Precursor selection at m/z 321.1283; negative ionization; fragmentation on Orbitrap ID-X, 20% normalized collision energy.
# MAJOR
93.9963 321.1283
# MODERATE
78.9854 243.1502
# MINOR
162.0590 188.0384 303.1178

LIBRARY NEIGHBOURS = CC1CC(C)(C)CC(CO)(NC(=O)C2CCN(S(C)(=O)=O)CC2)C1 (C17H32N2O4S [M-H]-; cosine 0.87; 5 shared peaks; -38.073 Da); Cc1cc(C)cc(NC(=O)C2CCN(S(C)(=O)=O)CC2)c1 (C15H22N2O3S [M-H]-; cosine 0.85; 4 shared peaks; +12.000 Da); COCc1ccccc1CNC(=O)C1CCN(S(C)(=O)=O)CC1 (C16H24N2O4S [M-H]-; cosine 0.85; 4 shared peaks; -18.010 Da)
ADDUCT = [M-H]-
CANDIDATE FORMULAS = C16H22N2O3S (+1.4 ppm), C15H24ClFO4 (+2.7 ppm), C17H15FN6 (+4.2 ppm); 23 CHNOPSFCl formulas within 5 ppm
FORMULA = C16H22N2O3S
SMILES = CS(=O)(=O)N1CCC(C(=O)NC2(c3ccccc3)CC2)CC1
